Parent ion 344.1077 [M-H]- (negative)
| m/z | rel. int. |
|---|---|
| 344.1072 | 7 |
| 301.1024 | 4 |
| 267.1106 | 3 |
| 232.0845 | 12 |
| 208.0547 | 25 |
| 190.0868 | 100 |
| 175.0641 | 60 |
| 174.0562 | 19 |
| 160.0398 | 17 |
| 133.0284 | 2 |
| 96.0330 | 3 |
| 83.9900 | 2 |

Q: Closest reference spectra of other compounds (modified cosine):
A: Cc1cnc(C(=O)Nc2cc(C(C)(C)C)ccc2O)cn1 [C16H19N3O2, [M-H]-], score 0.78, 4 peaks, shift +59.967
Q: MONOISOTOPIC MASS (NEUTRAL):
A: 345.1147
Q: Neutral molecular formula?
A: C17H19N3O3S
Q: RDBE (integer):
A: 10
Q: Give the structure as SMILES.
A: COc1cccc2cc(C(C)NC(=O)NC(C)c3nccs3)oc12
Q: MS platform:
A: Bruker timsTOF Pro 2
Q: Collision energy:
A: 20/40/60 eV combined
Q: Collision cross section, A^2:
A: 184.9
